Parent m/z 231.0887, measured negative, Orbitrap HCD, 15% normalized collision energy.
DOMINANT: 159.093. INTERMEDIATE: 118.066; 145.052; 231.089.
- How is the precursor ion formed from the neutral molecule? [M-H]-
- Composition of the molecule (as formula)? C11H12N4O2
- 2D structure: CC(C)(C(=O)O)n1cc(-c2ccccn2)nn1
